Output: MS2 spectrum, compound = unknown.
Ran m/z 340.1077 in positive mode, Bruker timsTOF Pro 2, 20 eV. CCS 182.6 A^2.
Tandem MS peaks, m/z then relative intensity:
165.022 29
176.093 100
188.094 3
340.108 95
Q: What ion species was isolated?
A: [M+H]+
Q: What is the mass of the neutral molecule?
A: 339.0999
Q: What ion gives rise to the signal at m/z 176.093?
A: C8H10N5+
Q: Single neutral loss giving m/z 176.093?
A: C8H5ClN2
Q: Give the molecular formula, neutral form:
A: C16H14ClN7
Q: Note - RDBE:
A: 13
Q: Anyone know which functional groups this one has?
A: benzene ring; imidazole; pyrimidine; aryl chloride
Q: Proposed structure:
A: Clc1ccc2[nH]c(CNc3ncnc4c3ncn4C3CC3)nc2c1
